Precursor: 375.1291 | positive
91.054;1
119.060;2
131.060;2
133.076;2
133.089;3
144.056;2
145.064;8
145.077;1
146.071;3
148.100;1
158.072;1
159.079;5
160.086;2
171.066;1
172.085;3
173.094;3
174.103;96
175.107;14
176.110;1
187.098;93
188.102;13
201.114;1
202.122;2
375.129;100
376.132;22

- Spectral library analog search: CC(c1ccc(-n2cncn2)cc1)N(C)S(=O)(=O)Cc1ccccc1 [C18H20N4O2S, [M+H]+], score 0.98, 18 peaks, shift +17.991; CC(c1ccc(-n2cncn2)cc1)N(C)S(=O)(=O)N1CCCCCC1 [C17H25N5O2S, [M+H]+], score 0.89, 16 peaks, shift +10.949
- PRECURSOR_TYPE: [M+H]+
- Formula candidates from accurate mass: C18H19FN4O2S (+1.5 ppm), C10H20F2N6O5S (+9.2 ppm), C12H24FN2O8P (-9.6 ppm); 118 CHNOPSFCl formulas within 10 ppm
- Anyone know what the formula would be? C18H19FN4O2S
- Major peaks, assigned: 187.098 C10H11N4+; 174.103 C10H12N3+
- Predicted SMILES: CC(c1ccc(-n2cncn2)cc1)N(C)S(=O)(=O)Cc1ccc(F)cc1
- Instrument: Bruker timsTOF Pro 2
- Energy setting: stepped 20/40/60 eV
- Collision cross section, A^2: 189.6
